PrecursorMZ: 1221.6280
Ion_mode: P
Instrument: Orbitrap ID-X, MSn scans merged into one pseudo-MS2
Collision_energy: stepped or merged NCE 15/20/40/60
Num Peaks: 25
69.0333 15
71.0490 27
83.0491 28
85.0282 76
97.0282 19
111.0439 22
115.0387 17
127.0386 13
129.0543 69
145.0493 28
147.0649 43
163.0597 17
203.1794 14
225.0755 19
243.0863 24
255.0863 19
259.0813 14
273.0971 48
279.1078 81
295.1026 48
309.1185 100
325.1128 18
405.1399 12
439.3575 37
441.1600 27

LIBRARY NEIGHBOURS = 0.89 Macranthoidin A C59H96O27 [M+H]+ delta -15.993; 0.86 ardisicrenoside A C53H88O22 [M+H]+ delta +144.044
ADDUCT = [M+H]+
FORMULA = C59H96O26
RDBE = 12
CLASS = Prenol lipids
NP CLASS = Terpenoids / Triterpenoids / Oleanane triterpenoids
NAME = Ciwujianoside A1
SMILES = CC1OC(OC2C(CO)OC(OCC3OC(OC(=O)C45CCC(C)(C)CC4C4=CCC6C7(C)CCC(OC8OCC(O)C(O)C8OC8OC(CO)C(O)C(O)C8O)C(C)(C)C7CCC6(C)C4(C)CC5)C(O)C(O)C3O)C(O)C2O)C(O)C(O)C1O
REPORTED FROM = Eleutherococcus senticosus, Anemone flaccida, Caulophyllum thalictroides
